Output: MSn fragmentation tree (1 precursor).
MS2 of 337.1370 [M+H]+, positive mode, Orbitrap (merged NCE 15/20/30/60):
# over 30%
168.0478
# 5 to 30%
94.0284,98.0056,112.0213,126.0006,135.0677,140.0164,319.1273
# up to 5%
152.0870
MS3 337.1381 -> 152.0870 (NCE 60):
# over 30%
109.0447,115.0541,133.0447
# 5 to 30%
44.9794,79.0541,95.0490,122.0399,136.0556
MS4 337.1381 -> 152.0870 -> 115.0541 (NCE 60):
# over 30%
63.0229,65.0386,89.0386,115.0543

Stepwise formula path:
C17H22FN2O2S+ -(C8H11NO2S)-> C9H11FN+ -(FH4N)-> C9H7+
- Which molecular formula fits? C17H21FN2O2S
- Tentative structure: CC(O)(CNCc1cnc(C2CCCO2)s1)c1ccc(F)cc1
